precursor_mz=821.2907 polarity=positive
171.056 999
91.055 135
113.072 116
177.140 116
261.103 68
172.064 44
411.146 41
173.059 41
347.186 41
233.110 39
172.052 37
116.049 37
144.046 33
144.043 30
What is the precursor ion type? [2M+H]+
Formula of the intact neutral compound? C21H22N4O3S
Structural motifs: amide, sulfonamide, benzene ring, piperazine, pyrazole
Inferred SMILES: O=C(c1c[nH]nc1-c1ccccc1)N1CCN(S(=O)(=O)Cc2ccccc2)CC1
MS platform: Bruker timsTOF Pro 2
Energy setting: 60 eV
